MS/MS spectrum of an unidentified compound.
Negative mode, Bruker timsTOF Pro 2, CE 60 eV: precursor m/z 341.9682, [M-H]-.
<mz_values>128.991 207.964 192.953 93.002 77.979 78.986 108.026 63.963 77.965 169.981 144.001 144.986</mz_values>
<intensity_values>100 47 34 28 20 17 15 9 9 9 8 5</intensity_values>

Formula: C10H11ClFNO5S2
Smiles: O=S1(=O)CC(O)C(NS(=O)(=O)c2ccc(F)c(Cl)c2)C1
Name: rac-3-chloro-4-fluoro-N-[(3R,4R)-4-hydroxy-1,1-dioxo-1lambda6-thiolan-3-yl]benzene-1-sulfonamide
